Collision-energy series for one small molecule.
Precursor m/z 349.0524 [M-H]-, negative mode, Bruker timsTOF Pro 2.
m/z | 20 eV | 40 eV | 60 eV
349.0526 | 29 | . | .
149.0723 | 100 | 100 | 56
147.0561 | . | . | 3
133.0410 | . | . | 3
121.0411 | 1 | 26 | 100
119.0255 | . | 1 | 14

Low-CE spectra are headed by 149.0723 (C8H9N2O-); high-CE spectra are headed by 121.0411 (C6H5N2O-).
Fragments	149.0723 C8H9N2O-, 121.0411 C6H5N2O-, 119.0255 C6H3N2O-
Formula	C17H16Cl2N2O2
Smiles	O=C(CCc1ccc(Cl)cc1Cl)N1CCCc2cc[nH]c(=O)c21
